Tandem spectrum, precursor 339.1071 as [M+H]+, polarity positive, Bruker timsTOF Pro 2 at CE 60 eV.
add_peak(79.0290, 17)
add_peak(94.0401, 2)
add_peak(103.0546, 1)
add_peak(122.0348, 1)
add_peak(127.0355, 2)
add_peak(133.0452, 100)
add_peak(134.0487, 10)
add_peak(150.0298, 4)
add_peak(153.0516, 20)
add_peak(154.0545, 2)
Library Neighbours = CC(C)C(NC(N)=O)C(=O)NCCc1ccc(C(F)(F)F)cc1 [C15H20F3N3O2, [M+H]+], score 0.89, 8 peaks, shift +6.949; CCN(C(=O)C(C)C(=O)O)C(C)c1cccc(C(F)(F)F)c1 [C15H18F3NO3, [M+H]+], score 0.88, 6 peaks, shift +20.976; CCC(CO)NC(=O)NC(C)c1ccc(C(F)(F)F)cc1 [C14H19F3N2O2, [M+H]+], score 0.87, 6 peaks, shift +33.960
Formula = C15H13F3N4O2
Smiles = CC(NC(=O)c1nccnc1C(N)=O)c1ccccc1C(F)(F)F
